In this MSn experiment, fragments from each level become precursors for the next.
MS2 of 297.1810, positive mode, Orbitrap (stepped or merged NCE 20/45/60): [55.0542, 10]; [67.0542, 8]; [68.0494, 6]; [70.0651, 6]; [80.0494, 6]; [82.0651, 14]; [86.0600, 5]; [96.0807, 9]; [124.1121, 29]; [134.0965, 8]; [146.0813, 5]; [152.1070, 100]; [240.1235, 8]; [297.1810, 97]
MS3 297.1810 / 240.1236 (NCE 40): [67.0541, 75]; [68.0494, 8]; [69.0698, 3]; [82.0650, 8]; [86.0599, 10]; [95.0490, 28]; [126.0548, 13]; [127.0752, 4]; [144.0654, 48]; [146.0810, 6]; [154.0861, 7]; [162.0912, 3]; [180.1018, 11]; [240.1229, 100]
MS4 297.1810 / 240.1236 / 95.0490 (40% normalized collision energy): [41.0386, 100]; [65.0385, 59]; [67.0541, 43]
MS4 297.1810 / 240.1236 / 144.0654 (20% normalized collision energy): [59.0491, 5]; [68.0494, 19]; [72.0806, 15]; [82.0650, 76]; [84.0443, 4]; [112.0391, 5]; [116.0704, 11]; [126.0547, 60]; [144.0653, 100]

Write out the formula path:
C15H25N2O4+, minus C3H7N gives C12H18NO4+, minus C6H11NO3 gives C6H7O+
C15H25N2O4+, minus C3H7N gives C12H18NO4+, minus C6H8O gives C6H10NO3+
1. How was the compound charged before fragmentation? [M+H]+
2. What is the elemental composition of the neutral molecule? C15H24N2O4
3. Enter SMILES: COC(=O)C1CC(O)CN1C(=O)C1CCN(C2CC2)CC1
